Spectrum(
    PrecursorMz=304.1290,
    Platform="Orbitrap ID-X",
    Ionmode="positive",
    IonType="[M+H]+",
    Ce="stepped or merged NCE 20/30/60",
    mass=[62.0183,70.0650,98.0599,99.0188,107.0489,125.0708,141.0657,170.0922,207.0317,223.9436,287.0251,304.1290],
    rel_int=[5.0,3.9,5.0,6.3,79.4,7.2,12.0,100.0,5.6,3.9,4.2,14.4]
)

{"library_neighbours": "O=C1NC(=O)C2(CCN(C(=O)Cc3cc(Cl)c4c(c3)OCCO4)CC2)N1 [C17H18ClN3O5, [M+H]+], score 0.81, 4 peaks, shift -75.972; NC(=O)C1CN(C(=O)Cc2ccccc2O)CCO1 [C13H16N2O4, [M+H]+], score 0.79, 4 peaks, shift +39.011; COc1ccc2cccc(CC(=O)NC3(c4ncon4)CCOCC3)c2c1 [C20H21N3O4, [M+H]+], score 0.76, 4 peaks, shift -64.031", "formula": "C15H17N3O4", "diagnostic_ions": "107.0489 = hydroxybenzyl", "smiles": "O=C1NC(=O)C2(CCCN(C(=O)Cc3ccc(O)cc3)C2)N1"}
